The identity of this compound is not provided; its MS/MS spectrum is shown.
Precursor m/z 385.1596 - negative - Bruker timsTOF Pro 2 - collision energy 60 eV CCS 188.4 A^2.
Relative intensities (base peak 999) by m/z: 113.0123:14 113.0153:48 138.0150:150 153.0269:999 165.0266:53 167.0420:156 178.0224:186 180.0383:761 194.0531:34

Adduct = [M-H]-
Formula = C19H20F2N6O
Smiles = n1(C)ncc(C2C(CNc3ncnc4cc(F)c(F)cc34)CC(=O)N2C)c1C
